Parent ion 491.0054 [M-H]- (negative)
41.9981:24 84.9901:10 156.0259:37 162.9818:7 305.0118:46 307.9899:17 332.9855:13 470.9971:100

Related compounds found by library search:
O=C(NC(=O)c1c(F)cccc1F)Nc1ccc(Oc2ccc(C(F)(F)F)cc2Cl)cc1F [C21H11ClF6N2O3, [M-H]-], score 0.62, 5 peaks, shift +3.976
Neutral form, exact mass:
492.0123
Which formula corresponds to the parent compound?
C17H9ClF8N2O4
Q: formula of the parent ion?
C17H8ClF8N2O4-
Formula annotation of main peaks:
470.9971 C17H7ClF7N2O4-; 305.0118 C9H7ClF5N2O2-; 162.9818 C3F5O2-; 84.9901 CF3O-; 41.9981 CNO-
Neutral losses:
FH (hydrogen fluoride) to 470.9971
What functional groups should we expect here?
amide, imide, urea, benzene ring, trifluoromethyl, aryl fluoride, aryl chloride
Name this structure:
Novaluron
Tentative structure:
O=C(NC(=O)c1c(F)cccc1F)Nc1ccc(OC(F)(F)C(F)OC(F)(F)F)c(Cl)c1
Instrument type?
Orbitrap ID-X
CE:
20% (normalized)
